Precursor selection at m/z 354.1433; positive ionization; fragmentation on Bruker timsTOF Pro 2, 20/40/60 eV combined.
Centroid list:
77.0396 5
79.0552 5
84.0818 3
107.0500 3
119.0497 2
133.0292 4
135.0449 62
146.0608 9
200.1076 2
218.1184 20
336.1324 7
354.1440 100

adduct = [M+H]+
neutral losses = H2O (water) to 336.1324
formula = C17H18F3N3O2
smiles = O=C(O)c1ccccc1CN1CCC(n2ccc(C(F)(F)F)n2)CC1
name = 2-({4-[3-(trifluoromethyl)-1H-pyrazol-1-yl]piperidin-1-yl}methyl)benzoic acid
